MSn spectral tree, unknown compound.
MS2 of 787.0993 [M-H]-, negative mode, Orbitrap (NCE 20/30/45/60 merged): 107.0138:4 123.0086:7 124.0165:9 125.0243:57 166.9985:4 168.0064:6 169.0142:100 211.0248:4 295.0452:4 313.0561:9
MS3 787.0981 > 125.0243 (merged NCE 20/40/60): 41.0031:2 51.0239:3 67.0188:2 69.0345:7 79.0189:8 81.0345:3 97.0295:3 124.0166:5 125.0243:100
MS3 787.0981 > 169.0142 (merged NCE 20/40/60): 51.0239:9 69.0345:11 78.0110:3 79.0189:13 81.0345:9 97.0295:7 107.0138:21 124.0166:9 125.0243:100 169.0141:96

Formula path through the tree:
C34H27O22- -(C28H22O19)-> C6H5O3-
C34H27O22- -(C27H22O17)-> C7H5O5-
What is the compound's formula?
C34H28O22
Which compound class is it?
Phenylpropanoids and polyketides > Tannins
Biosynthetic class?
Shikimates and Phenylpropanoids; Phenolic acids (C6-C1); Gallotannins
Tentative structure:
O=C(OCC1OC(OC(=O)c2cc(O)c(O)c(O)c2)C(O)C(OC(=O)c2cc(O)c(O)c(O)c2)C1OC(=O)c1cc(O)c(O)c(O)c1)c1cc(O)c(O)c(O)c1
Substance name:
1,3,4,6-Tetragalloylglucose
Source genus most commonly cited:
Euphorbia
